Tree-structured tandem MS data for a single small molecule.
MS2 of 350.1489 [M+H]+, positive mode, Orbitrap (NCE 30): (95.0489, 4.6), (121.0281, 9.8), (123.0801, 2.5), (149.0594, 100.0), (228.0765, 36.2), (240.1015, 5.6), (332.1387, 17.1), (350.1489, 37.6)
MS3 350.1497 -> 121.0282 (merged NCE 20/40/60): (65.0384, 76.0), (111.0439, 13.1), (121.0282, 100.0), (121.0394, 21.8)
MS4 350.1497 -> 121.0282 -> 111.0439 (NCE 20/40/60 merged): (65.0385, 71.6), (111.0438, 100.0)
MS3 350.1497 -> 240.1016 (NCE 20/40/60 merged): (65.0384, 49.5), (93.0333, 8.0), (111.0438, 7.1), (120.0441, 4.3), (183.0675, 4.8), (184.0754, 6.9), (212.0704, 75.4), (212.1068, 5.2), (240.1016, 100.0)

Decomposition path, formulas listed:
C20H20N3O3+ -(C13H15N3O)-> C7H5O2+
C20H20N3O3+ -(C5H6N2O)-> C15H14NO2+
{"formula": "C20H19N3O3", "smiles": "c1cc(Oc2ccc(NC(=O)c3ccc(OCC)cc3)cc2)nnc1C"}
